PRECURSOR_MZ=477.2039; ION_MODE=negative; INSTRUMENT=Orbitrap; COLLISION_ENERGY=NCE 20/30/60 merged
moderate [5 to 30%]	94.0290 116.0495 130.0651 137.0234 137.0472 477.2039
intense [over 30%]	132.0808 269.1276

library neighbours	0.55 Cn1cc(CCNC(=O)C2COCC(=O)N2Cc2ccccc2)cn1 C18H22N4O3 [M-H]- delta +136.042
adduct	[M-H]-
formula	C27H30N2O6
smiles	CC1Cc2ccccc2N1Cc1cc(=O)c(OCC(=O)NCCc2ccc(OC)c(OC)c2)co1
